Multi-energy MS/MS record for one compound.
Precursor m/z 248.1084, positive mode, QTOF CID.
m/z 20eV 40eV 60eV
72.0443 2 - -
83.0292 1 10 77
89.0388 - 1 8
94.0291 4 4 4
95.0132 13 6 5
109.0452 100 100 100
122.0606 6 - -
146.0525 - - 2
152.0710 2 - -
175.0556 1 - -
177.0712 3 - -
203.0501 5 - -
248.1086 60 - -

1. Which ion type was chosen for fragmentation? [M+H]+
2. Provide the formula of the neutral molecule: C14H14FNO2
3. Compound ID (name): N-ethyl-N-[(3-fluorophenyl)methyl]furan-3-carboxamide
4. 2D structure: CCN(Cc1cccc(F)c1)C(=O)c1ccoc1
